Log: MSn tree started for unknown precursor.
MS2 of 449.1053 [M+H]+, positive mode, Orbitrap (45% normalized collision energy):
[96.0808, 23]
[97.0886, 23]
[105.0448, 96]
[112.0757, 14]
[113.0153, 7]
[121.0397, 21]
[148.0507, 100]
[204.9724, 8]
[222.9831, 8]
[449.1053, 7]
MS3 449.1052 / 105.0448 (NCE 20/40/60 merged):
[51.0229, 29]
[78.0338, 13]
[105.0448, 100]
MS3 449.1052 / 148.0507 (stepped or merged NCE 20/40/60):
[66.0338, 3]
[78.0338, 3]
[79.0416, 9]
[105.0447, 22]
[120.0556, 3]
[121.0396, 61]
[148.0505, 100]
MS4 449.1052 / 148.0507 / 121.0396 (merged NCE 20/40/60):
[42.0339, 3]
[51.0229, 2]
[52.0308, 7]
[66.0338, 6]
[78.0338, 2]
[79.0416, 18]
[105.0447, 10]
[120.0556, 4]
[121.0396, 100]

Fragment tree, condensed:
C20H22ClN4O4S+, minus C13H16ClNO3S gives C7H6N3O+, minus CHN gives C6H5N2O+
1. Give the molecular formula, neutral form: C20H21ClN4O4S
2. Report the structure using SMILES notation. COc1ccc(Cl)cc1S(=O)(=O)NC1(c2nc(-c3ccncc3)no2)CCCCC1
